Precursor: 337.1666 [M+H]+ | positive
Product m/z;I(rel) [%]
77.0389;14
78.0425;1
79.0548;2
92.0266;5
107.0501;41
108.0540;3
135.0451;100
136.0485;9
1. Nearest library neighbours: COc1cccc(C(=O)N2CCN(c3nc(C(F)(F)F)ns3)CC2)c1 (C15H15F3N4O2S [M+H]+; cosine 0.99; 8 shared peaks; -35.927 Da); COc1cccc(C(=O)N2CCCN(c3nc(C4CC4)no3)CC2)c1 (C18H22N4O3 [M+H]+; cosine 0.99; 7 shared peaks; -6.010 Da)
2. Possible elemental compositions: C19H20N4O2 (+2.1 ppm), C8H23ClF2N8O2 (-2.2 ppm), C11H21F5N4O2 (+2.5 ppm), C11H25ClN8S (-5.4 ppm), C16H26F2O3S (+6.7 ppm); 44 CHNOPSFCl formulas within 10 ppm
3. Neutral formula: C19H20N4O2
4. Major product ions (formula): 135.0451 C8H7O2+, 107.0501 C7H7O+, 77.0389 C6H5+
5. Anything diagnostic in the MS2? 135.0451 = methylenedioxybenzyl or methoxybenzoyl; 77.0389 = phenyl
6. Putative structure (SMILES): COc1cccc(C(=O)N2CCCN(c3ccc(C#N)nc3)CC2)c1
7. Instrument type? Bruker timsTOF Pro 2
8. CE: 40 eV
9. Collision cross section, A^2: 178.4
